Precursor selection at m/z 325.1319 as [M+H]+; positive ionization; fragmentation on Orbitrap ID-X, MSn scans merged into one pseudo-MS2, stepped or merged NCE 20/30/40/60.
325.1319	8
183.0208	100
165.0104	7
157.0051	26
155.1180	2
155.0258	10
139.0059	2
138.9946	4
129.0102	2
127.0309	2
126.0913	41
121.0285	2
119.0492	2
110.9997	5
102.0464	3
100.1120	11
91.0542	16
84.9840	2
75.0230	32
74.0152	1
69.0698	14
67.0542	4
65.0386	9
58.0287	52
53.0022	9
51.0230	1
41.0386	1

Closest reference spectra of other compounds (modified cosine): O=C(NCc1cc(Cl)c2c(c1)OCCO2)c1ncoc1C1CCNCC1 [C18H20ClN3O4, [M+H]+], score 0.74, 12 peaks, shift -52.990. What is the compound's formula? C16H21ClN2O3. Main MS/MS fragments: 183.0208 C9H8ClO2+, 126.0913 C7H12NO+, 58.0287 C2H4NO+. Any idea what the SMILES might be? CN(C(=O)NCc1cc(Cl)c2c(c1)OCCO2)C1CCCC1.
